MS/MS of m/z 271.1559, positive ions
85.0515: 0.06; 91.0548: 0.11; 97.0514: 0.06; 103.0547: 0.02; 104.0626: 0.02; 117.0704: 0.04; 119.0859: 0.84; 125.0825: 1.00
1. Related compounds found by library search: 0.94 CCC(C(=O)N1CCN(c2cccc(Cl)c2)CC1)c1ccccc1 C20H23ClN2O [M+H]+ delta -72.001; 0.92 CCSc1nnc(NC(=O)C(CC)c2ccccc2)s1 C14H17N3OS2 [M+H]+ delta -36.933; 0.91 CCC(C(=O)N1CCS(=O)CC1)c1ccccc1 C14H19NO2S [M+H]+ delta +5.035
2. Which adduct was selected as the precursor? [M+H]+
3. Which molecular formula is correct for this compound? C15H18N4O
4. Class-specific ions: 91.0548 = benzyl/tropylium
5. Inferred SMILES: Cc1ccc(C)c(CC(=O)Nc2nncn2C2CC2)c1
6. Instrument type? Bruker timsTOF Pro 2
7. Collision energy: 40 eV
8. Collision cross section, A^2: 160.7
